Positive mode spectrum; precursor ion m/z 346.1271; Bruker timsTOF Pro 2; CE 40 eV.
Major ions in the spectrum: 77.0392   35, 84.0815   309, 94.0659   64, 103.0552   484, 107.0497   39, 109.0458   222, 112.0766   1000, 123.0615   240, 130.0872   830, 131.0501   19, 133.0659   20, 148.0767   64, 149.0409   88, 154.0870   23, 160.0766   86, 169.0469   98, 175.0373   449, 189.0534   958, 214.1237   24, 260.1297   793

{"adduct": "[M+H]+", "formula": "C16H18F3NO4", "name": "1-{3-[2-(trifluoromethoxy)phenyl]propanoyl}piperidine-4-carboxylic acid", "smiles": "O=C(O)C1CCN(C(=O)CCc2ccccc2OC(F)(F)F)CC1"}
